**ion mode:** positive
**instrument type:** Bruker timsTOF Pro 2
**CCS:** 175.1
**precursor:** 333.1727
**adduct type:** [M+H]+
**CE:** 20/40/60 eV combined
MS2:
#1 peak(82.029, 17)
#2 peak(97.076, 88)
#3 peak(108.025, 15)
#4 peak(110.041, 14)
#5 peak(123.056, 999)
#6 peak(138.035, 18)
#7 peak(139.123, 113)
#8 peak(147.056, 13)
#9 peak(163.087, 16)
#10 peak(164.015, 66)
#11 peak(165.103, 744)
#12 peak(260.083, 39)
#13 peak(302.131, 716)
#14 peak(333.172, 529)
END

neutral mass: 332.1649
candidate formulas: C12H24F4N4S (-1.1 ppm), C17H21FN4O2 (+1.7 ppm), C10H18F2N10O (+6.4 ppm), C11H26ClFN4O4 (+8.3 ppm); 42 CHNOPSFCl formulas within 10 ppm
formula: C17H21FN4O2
precursor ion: C17H22FN4O2+
smiles: CCCn1nc(C)c(C(=O)Nc2ccc(F)c(C(=O)NC)c2)c1C
